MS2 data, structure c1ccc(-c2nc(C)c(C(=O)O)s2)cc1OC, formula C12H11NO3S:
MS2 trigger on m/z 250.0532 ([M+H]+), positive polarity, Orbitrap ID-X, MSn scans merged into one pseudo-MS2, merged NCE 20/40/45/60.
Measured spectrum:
ms2:
  51.023: 185
  55.018: 33
  65.039: 440  # C5H5+
  69.987: 407
  70.995: 208
  72.003: 130
  77.038: 211  # C6H5+
  87.998: 31
  92.049: 461
  93.033: 61  # C6H5O+
  95.049: 184  # C6H7O+
  115.993: 68
  118.065: 384
  163.045: 388  # C9H9NS+
  191.040: 184  # C10H9NOS+
  206.063: 233  # C11H12NOS+
  207.035: 1000  # C10H9NO2S+
  235.030: 147  # C11H9NO3S+
  250.053: 408  # C12H12NO3S+
